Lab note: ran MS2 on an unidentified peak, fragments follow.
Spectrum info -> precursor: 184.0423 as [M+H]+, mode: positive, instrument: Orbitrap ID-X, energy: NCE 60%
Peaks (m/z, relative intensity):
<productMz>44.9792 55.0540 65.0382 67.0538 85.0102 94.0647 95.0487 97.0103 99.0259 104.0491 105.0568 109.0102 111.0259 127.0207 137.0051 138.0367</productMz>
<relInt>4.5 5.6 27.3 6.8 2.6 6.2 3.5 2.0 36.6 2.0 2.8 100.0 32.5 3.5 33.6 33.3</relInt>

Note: [M+H]+ assumed; M = 184.0423 - 1.0073 = 183.0350 Da.
Searched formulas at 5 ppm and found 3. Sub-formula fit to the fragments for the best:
C8H9NO2S -2.1 ppm, 100%
C6H3F2N5 -3.4 ppm, 9%
C5H7F2NO4 +3.9 ppm, 4%
Note: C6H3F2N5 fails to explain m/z 109.0102, but C8H9NO2S accounts for it as C6H5S+.
Fragment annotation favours C8H9NO2S, with a -2.1 ppm error and RDBE of 5.
Fragment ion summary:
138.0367 C7H8NS+, loss of formic acid (or H2O + CO) (CH2O2)
137.0051 C7H5OS+, loss of CH5NO
111.0259 C6H7S+, loss of C2H3NO2
109.0102 C6H5S+, loss of glycine (C2H5NO2)
99.0259 C5H7S+, loss of C3H3NO2
Fragmentation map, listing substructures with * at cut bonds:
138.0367 *C1NCCc2sccc21
111.0259 *CCc1sccc1*
109.0102 *CCc1sccc1*
99.0259 *Cc1sccc1*
The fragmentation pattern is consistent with O=C(O)C1NCCc2sccc21, formula C8H9NO2S.
